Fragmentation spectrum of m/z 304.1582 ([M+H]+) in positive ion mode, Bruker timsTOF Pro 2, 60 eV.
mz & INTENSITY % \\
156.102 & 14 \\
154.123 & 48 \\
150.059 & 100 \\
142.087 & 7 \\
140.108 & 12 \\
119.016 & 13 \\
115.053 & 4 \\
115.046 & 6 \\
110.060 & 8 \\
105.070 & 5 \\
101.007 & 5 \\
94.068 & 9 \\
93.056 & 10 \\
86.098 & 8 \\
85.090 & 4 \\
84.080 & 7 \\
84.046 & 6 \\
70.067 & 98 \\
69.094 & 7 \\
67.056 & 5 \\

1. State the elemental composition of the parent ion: C14H26NO4S+
2. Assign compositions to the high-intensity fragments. 154.123 C9H16NO+, 150.059 C5H12NO2S+, 70.067 C4H8N+
3. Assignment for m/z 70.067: C4H8N+
4. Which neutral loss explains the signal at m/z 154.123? C5H10O3S
5. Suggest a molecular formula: C14H25NO4S
6. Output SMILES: O(C1CCCC1)C(CC)C(=O)N(C)C1CCS(=O)(=O)C1
